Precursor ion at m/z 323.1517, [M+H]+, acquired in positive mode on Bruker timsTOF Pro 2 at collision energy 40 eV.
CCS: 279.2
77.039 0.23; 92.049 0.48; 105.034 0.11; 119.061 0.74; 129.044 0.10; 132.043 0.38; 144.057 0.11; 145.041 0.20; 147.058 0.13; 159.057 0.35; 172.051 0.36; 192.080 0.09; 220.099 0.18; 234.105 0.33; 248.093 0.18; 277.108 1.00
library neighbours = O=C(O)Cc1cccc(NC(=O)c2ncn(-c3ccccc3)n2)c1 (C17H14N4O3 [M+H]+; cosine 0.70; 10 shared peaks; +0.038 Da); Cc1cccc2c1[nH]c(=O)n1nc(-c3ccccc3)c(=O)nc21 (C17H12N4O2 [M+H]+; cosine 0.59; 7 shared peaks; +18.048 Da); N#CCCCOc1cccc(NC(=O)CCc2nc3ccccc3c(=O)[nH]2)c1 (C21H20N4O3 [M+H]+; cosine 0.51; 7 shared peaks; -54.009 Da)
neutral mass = 322.1430
candidate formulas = C10H23ClN8S (-3.3 ppm), C18H18N4O2 (+4.5 ppm), C16H28Cl2O2 (-6.9 ppm); 37 CHNOPSFCl formulas within 10 ppm
formula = C18H18N4O2
smiles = CCOCc1cccc(NC(=O)c2ncn(-c3ccccc3)n2)c1
